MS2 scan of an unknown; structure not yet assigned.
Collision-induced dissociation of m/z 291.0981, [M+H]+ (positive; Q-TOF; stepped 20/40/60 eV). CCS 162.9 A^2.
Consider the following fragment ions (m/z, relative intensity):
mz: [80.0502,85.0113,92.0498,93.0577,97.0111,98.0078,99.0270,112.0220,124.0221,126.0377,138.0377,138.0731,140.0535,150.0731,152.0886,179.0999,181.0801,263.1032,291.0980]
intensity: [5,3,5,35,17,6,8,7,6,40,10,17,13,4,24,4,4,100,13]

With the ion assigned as [M+H]+, the free molecule has mass 291.0981 - 1.0073 = 290.0908.
Formula: C12H16F2N2O2S, +2.6 ppm, RDBE 5 (one of 44 candidates at 10 ppm).
Interpreting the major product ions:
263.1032 C11H17F2N2OS+, loss of carbon monoxide (CO)
152.0886 C6H12F2NO+, loss of C6H5NOS
138.0731 C5H10F2NO+, loss of C7H7NOS
138.0377 C7H8NS+, loss of C5H9F2NO2
126.0377 C6H8NS+, loss of C6H9F2NO2
112.0220 C5H6NS+, loss of C7H11F2NO2
97.0111 C5H5S+, loss of C7H12F2N2O2
93.0577 C6H7N+, loss of C6H10F2NO2S
92.0498 C6H6N+, loss of C6H11F2NO2S
For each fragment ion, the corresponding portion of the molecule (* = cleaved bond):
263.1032 *CN(CCOCC(F)F)CCN(*)c1cccs1
126.0377 *CCN(*)c1cccs1
112.0220 *CN(*)c1cccs1
Thus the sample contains 4-[2-(2,2-difluoroethoxy)ethyl]-1-(thiophen-2-yl)piperazin-2-one (C12H16F2N2O2S), drawn as O=C1CN(CCOCC(F)F)CCN1c1cccs1.
